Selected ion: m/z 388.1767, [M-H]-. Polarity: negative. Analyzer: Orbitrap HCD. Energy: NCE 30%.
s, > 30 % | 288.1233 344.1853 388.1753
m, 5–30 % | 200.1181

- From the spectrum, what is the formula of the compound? C22H23N5O2
- Characteristic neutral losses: CO2 (carbon dioxide) to 344.1853
- Suggested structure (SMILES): O=C(O)c1cccc(Nc2ccnc(Nc3ccc(N4CCCCC4)cc3)n2)c1
